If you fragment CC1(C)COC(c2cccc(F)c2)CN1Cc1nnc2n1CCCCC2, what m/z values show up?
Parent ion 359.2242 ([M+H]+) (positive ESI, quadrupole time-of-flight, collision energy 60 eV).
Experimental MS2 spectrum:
high (30-100%): 150.0723 [C9H9FN+]; 148.0567 [C9H7FN+]; 135.0486 [C8H6FN+]; 123.0615 [C8H8F+]; 109.0453 [C7H6F+]; 103.0548 | mid (5-30%): 133.0457 [C9H6F+]; 122.0535 [C8H7F+]
CCS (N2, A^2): 190.7
